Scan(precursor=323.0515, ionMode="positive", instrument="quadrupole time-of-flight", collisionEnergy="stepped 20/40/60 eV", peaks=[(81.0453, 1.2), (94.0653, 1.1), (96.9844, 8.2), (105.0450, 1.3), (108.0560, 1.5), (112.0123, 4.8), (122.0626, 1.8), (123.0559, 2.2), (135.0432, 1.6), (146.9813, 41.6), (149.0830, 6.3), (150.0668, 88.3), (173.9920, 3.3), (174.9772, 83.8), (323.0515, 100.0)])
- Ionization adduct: [M+H]+
- Label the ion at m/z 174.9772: C7H2ClF2O+
- State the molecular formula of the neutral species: C14H9ClF2N4O
- DBE: 11
- Which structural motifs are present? benzene ring; pyridine; pyrazole; aryl fluoride; aryl chloride
- Candidate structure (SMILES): Cn1[nH]cc2c(=NC(=O)c3cc(F)c(Cl)cc3F)ccnc1-2
